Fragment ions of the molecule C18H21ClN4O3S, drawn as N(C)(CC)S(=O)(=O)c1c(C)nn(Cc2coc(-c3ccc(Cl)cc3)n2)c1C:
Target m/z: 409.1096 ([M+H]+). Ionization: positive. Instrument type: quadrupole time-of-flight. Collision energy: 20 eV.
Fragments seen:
137.0156 6
164.0267 10 C9H7ClN+
192.0216 100 C10H7ClNO+
350.0365 7 C15H13ClN3O3S+
409.1102 61 C18H22ClN4O3S+
CCS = 198.5
